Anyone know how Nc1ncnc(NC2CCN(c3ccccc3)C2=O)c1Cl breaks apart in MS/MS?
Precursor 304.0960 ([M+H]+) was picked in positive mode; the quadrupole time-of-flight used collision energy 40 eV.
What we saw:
Major (above 30% of base peak): 106.066 [C7H8N+], 171.044 [C6H8ClN4+]. Moderate (5-30%): 144.033. Minor (below 5%): 77.039 [C6H5+], 104.050 [C7H6N+], 127.006, 132.081 [C9H10N+], 145.029 [C4H6ClN4+], 160.076 [C10H10NO+], 161.083, 183.044 [C7H8ClN4+].
